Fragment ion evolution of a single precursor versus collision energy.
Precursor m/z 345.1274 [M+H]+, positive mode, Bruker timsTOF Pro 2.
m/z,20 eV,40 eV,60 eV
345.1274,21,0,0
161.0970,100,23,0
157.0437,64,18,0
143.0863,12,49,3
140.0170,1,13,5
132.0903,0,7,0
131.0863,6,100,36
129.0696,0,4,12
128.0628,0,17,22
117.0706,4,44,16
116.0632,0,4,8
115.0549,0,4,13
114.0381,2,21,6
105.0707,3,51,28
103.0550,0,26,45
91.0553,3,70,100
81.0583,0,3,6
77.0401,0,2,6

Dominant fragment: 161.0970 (C11H13O+) at low energy, 91.0553 (C7H7+) at high energy.
Question: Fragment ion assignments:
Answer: 161.0970 C11H13O+, 157.0437 C6H9N2OS+, 143.0863 C11H11+, 140.0170 C6H6NOS+, 131.0863 C10H11+, 129.0696 C10H9+, 128.0628 C10H8+, 117.0706 C9H9+
Question: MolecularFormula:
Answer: C18H20N2O3S
Question: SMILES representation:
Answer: Cc1sc(C(N)=O)cc1NC(=O)C1(c2ccccc2)CCOCC1
